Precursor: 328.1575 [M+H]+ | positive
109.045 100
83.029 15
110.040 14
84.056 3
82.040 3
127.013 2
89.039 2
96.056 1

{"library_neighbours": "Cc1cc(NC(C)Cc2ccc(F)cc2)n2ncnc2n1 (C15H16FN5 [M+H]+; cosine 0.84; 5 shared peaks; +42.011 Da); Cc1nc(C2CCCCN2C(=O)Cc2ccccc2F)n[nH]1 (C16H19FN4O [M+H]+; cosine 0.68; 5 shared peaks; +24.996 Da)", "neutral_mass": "327.1495", "formula": "C17H18FN5O", "precursor_ion": "C17H19FN5O+", "fragments": "109.045 C7H6F+; 84.056 C3H6N3+", "diagnostic_ions": "109.045 = fluorobenzyl", "smiles": "O=C(NCCn1cccc1)Nc1ccnn1Cc1ccc(F)cc1", "instrument": "Bruker timsTOF Pro 2", "collision_energy": "60 eV", "ccs": "176.8"}
